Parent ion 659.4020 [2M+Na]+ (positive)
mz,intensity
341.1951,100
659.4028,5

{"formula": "C17H26N4O2", "fragments": "341.1951 C17H26N4NaO2+", "instrument": "Bruker timsTOF Pro 2", "collision_energy": "20 eV", "ccs": "254.2"}
